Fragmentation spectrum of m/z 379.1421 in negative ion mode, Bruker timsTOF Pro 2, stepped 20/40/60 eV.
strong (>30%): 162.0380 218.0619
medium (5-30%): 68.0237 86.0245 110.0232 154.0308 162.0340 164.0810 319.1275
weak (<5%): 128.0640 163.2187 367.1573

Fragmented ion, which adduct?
[M+HCOO]-
Formula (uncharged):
C16H19FN4O3
Exercise: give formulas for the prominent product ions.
218.0619 C12H9FNO2-; 164.0810 C8H10N3O-; 162.0380 C9H5FNO-; 154.0308 C7H5FNO2-; 68.0237 C2H2N3-
Structure, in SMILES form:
COc1ccc(F)cc1C(=O)N1CCCC(O)(Cn2ccnn2)C1
